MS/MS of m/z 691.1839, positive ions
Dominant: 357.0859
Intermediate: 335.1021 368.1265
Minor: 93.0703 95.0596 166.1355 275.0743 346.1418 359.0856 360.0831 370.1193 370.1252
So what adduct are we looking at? [2M+Na]+. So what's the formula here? C14H17F3N2O2S. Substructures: amide; thiazole; trifluoromethyl. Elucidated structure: CCOC1CC(NC(=O)c2ncsc2C(F)(F)F)C12CCC2. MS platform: Bruker timsTOF Pro 2. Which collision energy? stepped 20/40/60 eV. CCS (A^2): 255.2.
